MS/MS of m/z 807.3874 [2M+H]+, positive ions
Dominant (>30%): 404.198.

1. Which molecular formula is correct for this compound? C24H25N3O3
2. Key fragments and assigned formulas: 404.198 C24H26N3O3+
3. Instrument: Bruker timsTOF Pro 2
4. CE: 20 eV
5. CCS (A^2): 286.3
